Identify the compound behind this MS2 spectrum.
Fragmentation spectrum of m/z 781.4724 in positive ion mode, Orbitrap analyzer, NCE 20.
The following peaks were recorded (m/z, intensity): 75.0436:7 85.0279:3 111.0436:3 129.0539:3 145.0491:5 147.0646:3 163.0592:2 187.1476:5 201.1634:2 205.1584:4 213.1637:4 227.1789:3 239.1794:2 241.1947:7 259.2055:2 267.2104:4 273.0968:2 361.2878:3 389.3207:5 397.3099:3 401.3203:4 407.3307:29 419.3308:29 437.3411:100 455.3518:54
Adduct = [M+H]+
Formula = C42H68O13
Smiles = CC1OC(OC2CCC3(C)C(CCC4(C)C3C=CC3=C5CC(C)(C)CCC5(CO)C(O)CC34C)C2(C)CO)C(O)C(OC2OC(CO)C(O)C(O)C2O)C1O
Name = saikosaponin B
